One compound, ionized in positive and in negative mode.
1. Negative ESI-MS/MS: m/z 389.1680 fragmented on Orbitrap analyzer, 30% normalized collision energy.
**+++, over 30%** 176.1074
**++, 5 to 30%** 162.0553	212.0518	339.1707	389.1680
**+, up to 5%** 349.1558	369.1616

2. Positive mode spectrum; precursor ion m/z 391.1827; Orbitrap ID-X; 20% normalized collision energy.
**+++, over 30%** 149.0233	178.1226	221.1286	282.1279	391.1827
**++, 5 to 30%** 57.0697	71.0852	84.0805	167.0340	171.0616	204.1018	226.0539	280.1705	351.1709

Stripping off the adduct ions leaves 390.1753 from 389.1680 as [M-H]-; 390.1754 from 391.1827 as [M+H]+.
{"formula": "C21H24F2N2O3", "fragments": "from the [M+H]+ precursor, 351.1709 C21H23N2O3+, 221.1286 C12H17N2O2+, 204.1018 C12H14NO2+, 178.1226 C11H16NO+, 71.0852 C5H11+", "smiles": "CC(NC(=O)N1CCC(c2ccc(O)cc2)CC1)c1cccc(OC(F)F)c1"}
